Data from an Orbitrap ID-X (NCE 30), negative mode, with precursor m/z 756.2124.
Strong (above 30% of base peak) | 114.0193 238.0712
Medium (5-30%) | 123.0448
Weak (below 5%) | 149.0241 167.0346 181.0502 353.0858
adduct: [M-H]-
formula: C36H39NO17
smiles: COc1cc(C)c(C(=O)Oc2cc(C)c(C(=O)Oc3cc(C)c(C(=O)NC(C)C(=O)O)c(O)c3)c(OC3OC(CO)C(O)C(O)C3OC(C)=O)c2)c(O)c1
name: Amidepsine I
